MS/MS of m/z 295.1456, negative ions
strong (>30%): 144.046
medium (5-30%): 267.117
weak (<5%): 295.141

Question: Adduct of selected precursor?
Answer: [M-H]-
Question: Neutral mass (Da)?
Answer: 296.1525
Question: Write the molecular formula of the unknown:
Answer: C18H20N2O2
Question: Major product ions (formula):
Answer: 144.046 C9H6NO-
Question: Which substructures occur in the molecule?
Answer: amide, benzene ring, pyridine
Question: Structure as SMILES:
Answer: C1CC1C1(CNC(=O)c2c[nH]c(=O)c3ccccc23)CCC1
Question: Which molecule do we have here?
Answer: N-[(1-cyclopropylcyclobutyl)methyl]-1-oxo-1,2-dihydroisoquinoline-4-carboxamide
Question: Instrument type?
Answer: Bruker timsTOF Pro 2
Question: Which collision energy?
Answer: 40 eV
Question: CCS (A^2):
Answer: 183.8
